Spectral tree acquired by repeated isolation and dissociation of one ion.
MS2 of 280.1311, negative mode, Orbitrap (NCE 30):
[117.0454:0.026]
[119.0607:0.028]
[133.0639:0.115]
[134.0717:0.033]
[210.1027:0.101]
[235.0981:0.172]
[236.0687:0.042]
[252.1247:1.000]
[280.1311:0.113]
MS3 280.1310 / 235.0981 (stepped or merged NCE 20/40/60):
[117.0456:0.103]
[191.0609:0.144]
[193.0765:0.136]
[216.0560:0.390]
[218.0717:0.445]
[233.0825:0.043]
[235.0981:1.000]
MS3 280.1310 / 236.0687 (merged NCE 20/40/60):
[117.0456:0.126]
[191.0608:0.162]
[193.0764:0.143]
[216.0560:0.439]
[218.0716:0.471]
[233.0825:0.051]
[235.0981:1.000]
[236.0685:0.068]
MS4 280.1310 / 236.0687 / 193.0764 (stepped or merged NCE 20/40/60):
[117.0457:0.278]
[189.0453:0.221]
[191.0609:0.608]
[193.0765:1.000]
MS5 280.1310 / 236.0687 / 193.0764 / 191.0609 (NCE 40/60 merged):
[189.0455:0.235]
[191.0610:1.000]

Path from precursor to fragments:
C14H14N7-, minus H3N3 gives C14H11N4-
C14H14N7-, minus C3H8 gives C11H6N7-
- Which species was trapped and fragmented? [M-H]-
- Provide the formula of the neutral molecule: C14H15N7
- Compound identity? Diminazene
- 2D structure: N=C(N)c1ccc(N=NNc2ccc(C(=N)N)cc2)cc1
